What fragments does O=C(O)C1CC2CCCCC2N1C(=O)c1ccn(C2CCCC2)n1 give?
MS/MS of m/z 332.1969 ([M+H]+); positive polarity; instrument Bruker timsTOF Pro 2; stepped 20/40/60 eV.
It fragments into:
Large [>30%]: 95.024 [C4H3N2O+],163.087 [C9H11N2O+],286.192 [C17H24N3O+],332.197 [C18H26N3O3+]
Medium [5-30%]: 124.113 [C8H14N+]
Small [<5%]: 180.114 [C9H14N3O+]
